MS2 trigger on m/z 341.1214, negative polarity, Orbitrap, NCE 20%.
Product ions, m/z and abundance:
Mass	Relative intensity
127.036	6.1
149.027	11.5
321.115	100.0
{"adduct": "[M-H]-", "formula": "C18H16F2N4O", "precursor_ion": "C18H15F2N4O-", "fragments": "321.115 C18H14FN4O-", "rdbe": "12", "groups": "amide, benzene ring, pyridine, pyrazole, aryl fluoride", "smiles": "Cn1cc(-c2cc(CNC(=O)Cc3ccc(F)cc3F)ccn2)cn1"}
